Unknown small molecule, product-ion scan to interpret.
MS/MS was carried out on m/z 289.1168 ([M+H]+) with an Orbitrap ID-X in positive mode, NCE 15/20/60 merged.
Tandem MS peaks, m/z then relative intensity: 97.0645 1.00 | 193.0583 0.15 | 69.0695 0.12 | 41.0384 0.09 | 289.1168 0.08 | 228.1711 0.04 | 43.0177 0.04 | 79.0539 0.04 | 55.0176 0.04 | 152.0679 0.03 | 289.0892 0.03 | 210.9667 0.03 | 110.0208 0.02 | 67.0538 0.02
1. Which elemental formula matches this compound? C13H15F3N2O2
2. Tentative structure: CC1(C)CC1C(=O)Nc1cccn(CC(F)(F)F)c1=O
